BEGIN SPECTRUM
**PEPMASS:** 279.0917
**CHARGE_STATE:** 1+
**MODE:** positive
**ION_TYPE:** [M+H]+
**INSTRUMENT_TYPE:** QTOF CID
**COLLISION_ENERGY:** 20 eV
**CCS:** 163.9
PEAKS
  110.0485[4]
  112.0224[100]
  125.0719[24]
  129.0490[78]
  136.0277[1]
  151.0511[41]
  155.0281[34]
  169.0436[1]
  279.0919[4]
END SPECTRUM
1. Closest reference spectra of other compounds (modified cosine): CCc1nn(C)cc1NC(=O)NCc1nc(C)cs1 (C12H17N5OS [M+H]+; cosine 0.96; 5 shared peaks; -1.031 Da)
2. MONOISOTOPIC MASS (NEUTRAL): 278.0837
3. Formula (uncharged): C12H14N4O2S
4. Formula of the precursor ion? C12H15N4O2S+
5. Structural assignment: COc1ncccc1NC(=O)NCc1nc(C)cs1
6. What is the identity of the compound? 1-(2-methoxypyridin-3-yl)-3-[(4-methyl-1,3-thiazol-2-yl)methyl]urea
